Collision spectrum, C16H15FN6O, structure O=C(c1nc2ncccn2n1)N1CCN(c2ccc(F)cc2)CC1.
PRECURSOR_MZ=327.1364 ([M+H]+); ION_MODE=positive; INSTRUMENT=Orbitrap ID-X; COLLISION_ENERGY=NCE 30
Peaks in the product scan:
327.1361 53 C16H16FN6O+
309.1258 5 C16H14FN6+
284.0943 68 C14H11FN5O+
216.0880 29 C10H10N5O+
207.0928 6 C11H12FN2O+
190.0722 100 C8H8N5O+
179.0979 5 C10H12FN2+
178.0900 4 C10H11FN2+
146.0460 2 C6H4N5+
138.0713 7 C8H9FN+
121.0508 3 C5H5N4+
